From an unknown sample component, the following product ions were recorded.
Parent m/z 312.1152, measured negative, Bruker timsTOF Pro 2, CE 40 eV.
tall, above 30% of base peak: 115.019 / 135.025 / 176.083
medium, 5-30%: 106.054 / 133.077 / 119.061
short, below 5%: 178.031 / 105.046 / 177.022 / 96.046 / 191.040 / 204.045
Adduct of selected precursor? [M-H]-
Empirical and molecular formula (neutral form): C17H16FN3O2
Annotated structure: O=C(c1ccc(F)c2occc12)N1CCCCC1c1cn[nH]c1
